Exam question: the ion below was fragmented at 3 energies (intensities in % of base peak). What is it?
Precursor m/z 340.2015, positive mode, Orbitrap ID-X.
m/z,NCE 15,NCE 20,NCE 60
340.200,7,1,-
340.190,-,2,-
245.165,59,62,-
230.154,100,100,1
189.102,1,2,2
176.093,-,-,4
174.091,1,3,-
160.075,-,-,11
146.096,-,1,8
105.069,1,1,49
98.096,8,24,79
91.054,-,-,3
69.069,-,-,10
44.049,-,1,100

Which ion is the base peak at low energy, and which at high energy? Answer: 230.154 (C15H20NO+) and 44.049 (C2H6N+), respectively.
Which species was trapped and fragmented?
[M+H]+
Product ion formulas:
230.154 C15H20NO+, 160.075 C10H10NO+, 105.069 C8H9+, 98.096 C6H12N+, 69.069 C5H9+, 44.049 C2H6N+
Give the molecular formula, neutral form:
C20H25N3O2
Identify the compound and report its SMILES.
Cc1ccc(CC(=O)N2CCCC(COc3ncc(C)cn3)C2)cc1
